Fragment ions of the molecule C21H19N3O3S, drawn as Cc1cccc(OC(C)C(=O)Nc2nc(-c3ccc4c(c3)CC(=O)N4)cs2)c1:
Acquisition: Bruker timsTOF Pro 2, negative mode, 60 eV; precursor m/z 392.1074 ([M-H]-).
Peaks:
<productMz>95.0254 107.0504 131.0622 157.0408 187.0099 188.0170 228.0242 229.0319</productMz>
<y>0.10 1.00 0.16 0.10 0.11 0.12 0.25 0.29</y>
<ann>"" "C7H7O-" "" "" "C10H5NOS-" "" "C11H6N3OS-" ""</ann>
CCS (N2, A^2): 206.6
